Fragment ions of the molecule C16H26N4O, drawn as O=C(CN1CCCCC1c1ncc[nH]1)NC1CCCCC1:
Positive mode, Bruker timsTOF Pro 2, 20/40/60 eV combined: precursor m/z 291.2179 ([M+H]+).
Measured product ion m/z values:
Moderate, 5-30% | 192.114 291.219 164.119
Intense, >30% | 223.181 96.081
